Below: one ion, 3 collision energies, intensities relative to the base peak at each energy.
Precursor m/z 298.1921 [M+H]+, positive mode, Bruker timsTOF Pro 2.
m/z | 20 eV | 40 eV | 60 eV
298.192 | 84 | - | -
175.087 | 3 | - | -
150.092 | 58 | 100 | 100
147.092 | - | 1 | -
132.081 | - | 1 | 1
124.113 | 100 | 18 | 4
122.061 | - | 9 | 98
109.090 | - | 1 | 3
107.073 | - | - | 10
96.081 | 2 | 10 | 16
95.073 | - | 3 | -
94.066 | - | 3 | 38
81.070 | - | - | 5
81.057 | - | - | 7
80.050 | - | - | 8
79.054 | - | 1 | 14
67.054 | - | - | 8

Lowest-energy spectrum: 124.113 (C8H14N+) on top. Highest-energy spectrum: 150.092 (C9H12NO+) on top.
1. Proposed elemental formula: C18H23N3O
2. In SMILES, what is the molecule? CCn1c(C)cc(C(=O)Nc2ccc3c(c2)CNCC3)c1C
